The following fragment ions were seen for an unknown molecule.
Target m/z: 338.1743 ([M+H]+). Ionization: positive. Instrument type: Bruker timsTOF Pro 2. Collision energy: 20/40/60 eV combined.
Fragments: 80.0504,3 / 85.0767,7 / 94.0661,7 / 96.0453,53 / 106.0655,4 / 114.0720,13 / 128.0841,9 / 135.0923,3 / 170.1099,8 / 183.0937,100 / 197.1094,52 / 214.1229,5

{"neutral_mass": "337.1663", "precursor_ion": "C14H21FN7O2+", "formula": "C14H20FN7O2", "rdbe": "8", "groups": "amide; tertiary amine; pyrrolidine", "smiles": "C(c1cc(C)no1)N1CC(F)CC1CN(C)C(=O)Cn1cnnn1"}
